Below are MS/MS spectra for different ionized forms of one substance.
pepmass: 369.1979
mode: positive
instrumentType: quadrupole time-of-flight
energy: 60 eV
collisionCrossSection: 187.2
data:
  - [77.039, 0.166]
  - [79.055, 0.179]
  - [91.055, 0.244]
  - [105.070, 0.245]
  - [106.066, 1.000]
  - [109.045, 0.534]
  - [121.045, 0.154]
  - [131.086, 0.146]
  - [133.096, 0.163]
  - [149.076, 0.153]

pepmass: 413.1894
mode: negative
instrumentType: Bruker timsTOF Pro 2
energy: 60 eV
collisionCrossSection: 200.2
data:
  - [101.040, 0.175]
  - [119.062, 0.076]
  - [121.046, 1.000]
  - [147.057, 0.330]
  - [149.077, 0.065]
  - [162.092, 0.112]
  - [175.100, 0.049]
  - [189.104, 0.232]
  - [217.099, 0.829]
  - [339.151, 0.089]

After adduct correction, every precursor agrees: 368.1906 from 369.1979 as [M+H]+, 368.1912 from 413.1894 as [M+HCOO]-.
Formula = C22H25FN2O2
Fragments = from the [M+HCOO]- precursor, 189.104 C11H13N2O-, 162.092 C10H12NO-, 147.057 C8H7N2O-, 121.046 C8H6F-, 101.040 C8H5-
Smiles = CC(C)C(=O)Nc1cccc(CNC(=O)C2(c3cccc(F)c3)CCC2)c1
